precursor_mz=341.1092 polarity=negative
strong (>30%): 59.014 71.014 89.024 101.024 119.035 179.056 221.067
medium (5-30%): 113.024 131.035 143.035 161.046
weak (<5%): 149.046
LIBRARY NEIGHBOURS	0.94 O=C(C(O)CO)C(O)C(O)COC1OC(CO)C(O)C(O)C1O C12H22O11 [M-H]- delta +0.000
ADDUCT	[M-H]-
CANDIDATE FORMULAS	C12H22O11 (+0.8 ppm), C11H20F2N4O4S (-2.5 ppm), C13H23FO7S (+4.7 ppm); 37 CHNOPSFCl formulas within 5 ppm
FORMULA	C12H22O11
FRAGMENTS	221.067 C8H13O7-; 179.056 C6H11O6-; 119.035 C4H7O4-; 113.024 C5H5O3-; 101.024 C4H5O3-; 89.024 C3H5O3-; 71.014 C3H3O2-; 59.014 C2H3O2-
CLASS	Organic oxygen compounds > Organooxygen compounds
SMILES	OCC1OC(OCC2OC(O)(CO)C(O)C2O)C(O)C(O)C1O
NAME	6-O-alpha-D-glucopyranosyl-beta-D-fructofuranose
INSTRUMENT	Orbitrap ID-X
COLLISION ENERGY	NCE 20
